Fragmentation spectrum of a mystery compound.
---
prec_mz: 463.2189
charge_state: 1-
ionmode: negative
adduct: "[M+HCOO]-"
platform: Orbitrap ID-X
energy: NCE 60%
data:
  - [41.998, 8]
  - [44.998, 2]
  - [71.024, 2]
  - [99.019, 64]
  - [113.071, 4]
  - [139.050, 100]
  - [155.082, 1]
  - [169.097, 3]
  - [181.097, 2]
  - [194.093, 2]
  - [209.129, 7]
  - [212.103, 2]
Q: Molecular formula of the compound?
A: C21H30N4O5
Q: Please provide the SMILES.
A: C(=O)(OCc1ccccc1)N1CCCC1C(=O)NC(CC(C)C)C(=O)NCC(N)=O
Q: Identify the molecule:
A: Z-Pro-leu-gly-NH2
